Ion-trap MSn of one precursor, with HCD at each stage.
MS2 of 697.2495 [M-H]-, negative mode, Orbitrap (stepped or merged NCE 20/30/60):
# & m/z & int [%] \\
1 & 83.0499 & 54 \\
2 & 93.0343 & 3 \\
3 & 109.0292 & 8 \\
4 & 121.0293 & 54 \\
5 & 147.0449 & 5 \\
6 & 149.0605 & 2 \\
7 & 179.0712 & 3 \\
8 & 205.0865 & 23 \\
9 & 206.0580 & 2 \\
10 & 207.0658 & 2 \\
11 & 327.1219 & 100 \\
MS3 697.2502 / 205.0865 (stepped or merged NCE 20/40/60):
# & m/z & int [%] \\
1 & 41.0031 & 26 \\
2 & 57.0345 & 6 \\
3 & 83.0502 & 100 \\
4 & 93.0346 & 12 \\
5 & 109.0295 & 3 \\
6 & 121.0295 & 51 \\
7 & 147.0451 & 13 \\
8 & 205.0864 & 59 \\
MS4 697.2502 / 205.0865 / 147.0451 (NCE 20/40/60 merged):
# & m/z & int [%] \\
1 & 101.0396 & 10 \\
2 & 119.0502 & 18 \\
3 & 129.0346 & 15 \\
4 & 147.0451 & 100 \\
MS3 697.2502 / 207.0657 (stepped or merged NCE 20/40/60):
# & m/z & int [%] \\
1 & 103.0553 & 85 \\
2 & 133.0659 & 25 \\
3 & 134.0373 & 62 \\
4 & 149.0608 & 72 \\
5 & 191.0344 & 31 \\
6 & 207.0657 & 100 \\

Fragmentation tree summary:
C36H41O14-, minus C24H28O11 gives C12H13O3-, minus C3H6O gives C9H7O2-
C36H41O14-, minus C25H30O10 gives C11H11O4-
{"formula": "C36H42O14", "class": "Phenylpropanoids and polyketides > Diarylheptanoids > Linear diarylheptanoids", "smiles": "C(Cc1ccc(O)c(O)c1)C(CC(=O)CCc1ccc(O)c(O)c1)OC1OC(COC(=O)C=Cc2ccc(OC)c(OC)c2)C(O)C(O)C1O"}
